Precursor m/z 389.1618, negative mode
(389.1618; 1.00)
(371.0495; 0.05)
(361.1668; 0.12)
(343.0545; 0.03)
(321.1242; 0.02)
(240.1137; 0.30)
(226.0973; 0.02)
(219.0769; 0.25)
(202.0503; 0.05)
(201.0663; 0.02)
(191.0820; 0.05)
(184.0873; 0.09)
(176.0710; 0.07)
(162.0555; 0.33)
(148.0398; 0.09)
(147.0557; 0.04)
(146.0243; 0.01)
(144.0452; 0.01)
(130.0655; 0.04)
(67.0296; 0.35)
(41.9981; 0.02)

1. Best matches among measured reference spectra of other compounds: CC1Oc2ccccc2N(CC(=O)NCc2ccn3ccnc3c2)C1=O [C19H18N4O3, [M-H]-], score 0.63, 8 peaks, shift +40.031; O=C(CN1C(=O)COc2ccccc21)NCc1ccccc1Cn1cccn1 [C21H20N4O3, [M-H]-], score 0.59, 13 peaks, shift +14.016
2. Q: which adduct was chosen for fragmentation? [M-H]-
3. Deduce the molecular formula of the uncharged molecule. C22H22N4O3
4. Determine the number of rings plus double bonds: 14
5. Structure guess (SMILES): N(Cc1ccccc1Cn1ccnc1)C(=O)CN1C(=O)C(C)Oc2ccccc21
6. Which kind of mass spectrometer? Orbitrap ID-X
7. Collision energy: NCE 20%
